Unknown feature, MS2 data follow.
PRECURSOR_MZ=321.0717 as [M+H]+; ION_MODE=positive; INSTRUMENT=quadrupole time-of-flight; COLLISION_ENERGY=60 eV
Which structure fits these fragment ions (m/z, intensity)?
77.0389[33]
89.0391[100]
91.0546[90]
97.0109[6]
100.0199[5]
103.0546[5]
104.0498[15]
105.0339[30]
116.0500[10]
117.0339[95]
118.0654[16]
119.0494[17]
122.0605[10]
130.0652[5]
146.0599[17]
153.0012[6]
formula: C12H14F2N2O4S
smiles: Cc1c(C(=O)N2CC(O)(C(F)F)C2)cccc1S(N)(=O)=O
name: 3-[3-(difluoromethyl)-3-hydroxyazetidine-1-carbonyl]-2-methylbenzene-1-sulfonamide
